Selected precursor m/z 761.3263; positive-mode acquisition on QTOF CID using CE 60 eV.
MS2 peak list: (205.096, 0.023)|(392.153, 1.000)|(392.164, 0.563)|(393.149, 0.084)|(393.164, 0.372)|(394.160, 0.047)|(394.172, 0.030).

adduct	[2M+Na]+
formula	C20H23N3O4
smiles	COc1cc(OC)cc(N2CC(C(=O)NCc3cccc(C)n3)CC2=O)c1
name	1-(3,5-dimethoxyphenyl)-N-[(6-methylpyridin-2-yl)methyl]-5-oxopyrrolidine-3-carboxamide
